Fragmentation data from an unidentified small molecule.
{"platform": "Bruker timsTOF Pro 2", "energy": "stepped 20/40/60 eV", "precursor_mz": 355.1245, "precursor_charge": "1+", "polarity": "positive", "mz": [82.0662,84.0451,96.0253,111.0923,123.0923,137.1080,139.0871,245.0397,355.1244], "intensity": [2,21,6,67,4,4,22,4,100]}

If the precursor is [M+H]+, then M = 355.1245 - 1.0073 = 354.1172 Da.
94 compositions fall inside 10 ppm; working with C15H19FN4O3S (+2.9 ppm; RDBE 8).
Key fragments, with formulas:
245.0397 C9H10FN2O3S+, loss of C6H10N2
139.0871 C7H11N2O+, loss of C8H9FN2O2S
111.0923 C6H11N2+, loss of C9H9FN2O3S
96.0253 C5H3FN+, loss of C10H17N3O3S
84.0451 C4H6NO+, loss of C11H14FN3O2S
Best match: 5-fluoro-N-[(2R,3S)-2-(1,3,5-trimethyl-1H-pyrazol-4-yl)oxolan-3-yl]pyridine-3-sulfonamide (C15H19FN4O3S), SMILES Cc1nn(C)c(C)c1C1OCCC1NS(=O)(=O)c1cncc(F)c1
